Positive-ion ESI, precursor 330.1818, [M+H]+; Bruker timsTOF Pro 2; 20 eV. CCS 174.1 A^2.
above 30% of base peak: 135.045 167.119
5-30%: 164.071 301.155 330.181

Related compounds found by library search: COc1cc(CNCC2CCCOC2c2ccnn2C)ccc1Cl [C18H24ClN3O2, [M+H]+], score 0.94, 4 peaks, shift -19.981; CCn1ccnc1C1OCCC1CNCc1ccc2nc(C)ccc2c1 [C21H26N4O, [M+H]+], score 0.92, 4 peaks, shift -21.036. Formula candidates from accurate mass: C15H24FN3O4 (-1.7 ppm), C18H23N3O3 (+1.8 ppm), C16H25F2N3S (+2.4 ppm), C13H24ClN7O (+4.4 ppm); 36 CHNOPSFCl formulas within 10 ppm. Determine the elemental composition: C18H23N3O3. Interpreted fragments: 167.119 C9H15N2O+, 164.071 C9H10NO2+, 135.045 C8H7O2+. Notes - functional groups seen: secondary amine; benzene ring; pyrazole. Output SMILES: CCn1nccc1C1OCCC1CNCc1cccc2c1OCO2.
